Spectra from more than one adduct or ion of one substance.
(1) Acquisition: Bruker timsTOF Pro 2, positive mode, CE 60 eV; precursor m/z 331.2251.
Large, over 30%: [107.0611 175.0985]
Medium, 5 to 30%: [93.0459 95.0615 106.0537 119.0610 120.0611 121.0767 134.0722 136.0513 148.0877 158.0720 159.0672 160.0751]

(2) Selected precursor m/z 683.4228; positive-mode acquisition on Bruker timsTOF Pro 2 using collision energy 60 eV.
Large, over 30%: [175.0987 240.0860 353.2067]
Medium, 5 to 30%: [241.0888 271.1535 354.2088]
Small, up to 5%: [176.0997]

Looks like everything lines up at 330.2178 from 331.2251 as [M+H]+; 330.2168 from 683.4228 as [2M+Na]+ neutral.
formula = C17H26N6O
fragments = from the [M+H]+ precursor, 175.0985 C9H11N4+, 136.0513 C6H6N3O+, 107.0611 C6H7N2+, 95.0615 C5H7N2+, 93.0459 C5H5N2+
smiles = C1N(C(=O)NC(c2nccn2C)c2nccn2C)CCCC1(C)C
